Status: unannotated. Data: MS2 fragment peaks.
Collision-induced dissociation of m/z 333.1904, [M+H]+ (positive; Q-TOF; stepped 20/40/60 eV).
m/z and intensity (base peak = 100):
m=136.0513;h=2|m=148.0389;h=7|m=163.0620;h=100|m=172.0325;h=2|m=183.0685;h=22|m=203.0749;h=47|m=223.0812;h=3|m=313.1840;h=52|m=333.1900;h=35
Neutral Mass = 332.1824
Precursor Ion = C15H24F3N4O+
Neutral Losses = FH (hydrogen fluoride) to 313.1840
Formula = C15H23F3N4O
Groups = urea; pyrazole; trifluoromethyl
Smiles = CC(C1CCCCC1)N(C)C(=O)Nc1cn(C)nc1C(F)(F)F
Name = 1-(1-cyclohexylethyl)-1-methyl-3-[1-methyl-3-(trifluoromethyl)-1H-pyrazol-4-yl]urea
